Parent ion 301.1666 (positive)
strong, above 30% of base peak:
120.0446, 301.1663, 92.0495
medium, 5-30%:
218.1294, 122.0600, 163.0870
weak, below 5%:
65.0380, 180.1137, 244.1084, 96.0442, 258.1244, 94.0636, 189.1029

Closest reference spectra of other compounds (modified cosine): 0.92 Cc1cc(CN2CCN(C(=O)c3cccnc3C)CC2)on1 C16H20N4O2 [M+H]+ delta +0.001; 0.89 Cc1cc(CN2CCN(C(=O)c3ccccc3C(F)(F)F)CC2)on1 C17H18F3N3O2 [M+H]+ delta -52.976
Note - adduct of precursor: [M+H]+
Formula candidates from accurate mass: C16H20N4O2 (+2.3 ppm), C14H25N2O3P (-3.2 ppm), C13H26F2O3S (+7.5 ppm), C12H26ClFN2O3 (-7.6 ppm), C9H25FN6S2 (+9.0 ppm); 25 CHNOPSFCl formulas within 10 ppm
Based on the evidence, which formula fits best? C16H20N4O2
Formula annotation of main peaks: 218.1294 C12H16N3O+; 180.1137 C9H14N3O+; 163.0870 C9H11N2O+; 122.0600 C7H8NO+; 120.0446 C7H6NO+; 96.0442 C5H6NO+; 92.0495 C6H6N+; 65.0380 C5H5+
In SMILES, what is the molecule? c1(C)cc(CN2CCN(C(=O)c3ccc(C)nc3)CC2)on1
Which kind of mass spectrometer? Bruker timsTOF Pro 2
Collision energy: stepped 20/40/60 eV
Collision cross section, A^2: 166.2
